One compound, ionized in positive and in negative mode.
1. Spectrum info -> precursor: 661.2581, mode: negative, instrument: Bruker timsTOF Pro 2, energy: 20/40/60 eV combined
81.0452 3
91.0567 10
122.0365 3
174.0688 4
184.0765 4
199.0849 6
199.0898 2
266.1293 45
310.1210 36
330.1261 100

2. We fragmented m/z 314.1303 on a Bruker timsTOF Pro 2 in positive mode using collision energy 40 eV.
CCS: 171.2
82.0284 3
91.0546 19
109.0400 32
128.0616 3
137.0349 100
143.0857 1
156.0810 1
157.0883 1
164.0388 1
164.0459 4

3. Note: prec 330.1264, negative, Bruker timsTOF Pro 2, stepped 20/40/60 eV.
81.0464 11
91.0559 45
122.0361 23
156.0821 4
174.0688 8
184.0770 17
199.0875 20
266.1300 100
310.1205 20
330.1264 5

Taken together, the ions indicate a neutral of 331.1327 from 661.2581 as [2M-H]-, 331.1336 from 314.1303 as [M+H-H2O]+, 331.1337 from 330.1264 as [M-H]-.
FORMULA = C17H18FN3O3
FRAGMENTS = from the [M-H]- precursor, 310.1205 C17H16N3O3-; 266.1300 C16H16N3O-; 184.0770 C12H10NO-; 122.0361 C5H4N3O-; 91.0559 C7H7-
SMILES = n1(C)ncc(C(=O)O)c1C(=O)N1CC(F)C(Cc2ccccc2)C1
